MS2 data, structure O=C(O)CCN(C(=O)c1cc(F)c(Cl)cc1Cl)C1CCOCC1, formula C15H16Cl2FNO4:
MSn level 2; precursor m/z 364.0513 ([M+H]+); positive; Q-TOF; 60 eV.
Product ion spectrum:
83.0496 6
142.9456 5
162.9518 59
190.9477 100
CCS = 174.1
